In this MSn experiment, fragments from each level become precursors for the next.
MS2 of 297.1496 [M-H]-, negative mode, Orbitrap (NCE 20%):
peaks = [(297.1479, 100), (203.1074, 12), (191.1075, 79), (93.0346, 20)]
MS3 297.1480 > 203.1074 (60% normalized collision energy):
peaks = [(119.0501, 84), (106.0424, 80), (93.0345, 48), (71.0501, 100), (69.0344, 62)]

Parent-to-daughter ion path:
C19H21O3- -(C6H6O)-> C13H15O2-
{"formula": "C19H22O3", "smiles": "c1cc(CCCCC(=O)CCc2ccc(O)cc2)ccc1O", "name": "Acerogenin G", "reported_from": "Parthenocissus tricuspidata, Curcuma kwangsiensis, Acer maximowiczianum"}
